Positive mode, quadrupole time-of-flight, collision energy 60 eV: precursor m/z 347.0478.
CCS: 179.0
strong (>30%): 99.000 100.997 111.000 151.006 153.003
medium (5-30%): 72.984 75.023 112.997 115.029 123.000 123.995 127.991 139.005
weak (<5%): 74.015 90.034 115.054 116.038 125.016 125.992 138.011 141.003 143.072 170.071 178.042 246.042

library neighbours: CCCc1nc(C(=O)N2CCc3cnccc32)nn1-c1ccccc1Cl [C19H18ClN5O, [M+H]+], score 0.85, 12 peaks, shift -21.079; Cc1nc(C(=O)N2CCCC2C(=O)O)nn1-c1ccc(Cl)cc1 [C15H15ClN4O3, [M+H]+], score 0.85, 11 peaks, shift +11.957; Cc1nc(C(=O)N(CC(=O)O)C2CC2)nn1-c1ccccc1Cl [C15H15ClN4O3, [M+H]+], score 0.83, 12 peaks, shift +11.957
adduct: [M+H]+
candidate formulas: C14H11ClN6OS (+0.5 ppm), C24H7FO2 (-7.2 ppm), C9H9Cl2FN10 (+9.4 ppm); 138 CHNOPSFCl formulas within 10 ppm
formula: C14H11ClN6OS
smiles: O=C(Nc1nncs1)c1nc(C2CC2)n(-c2ccccc2Cl)n1
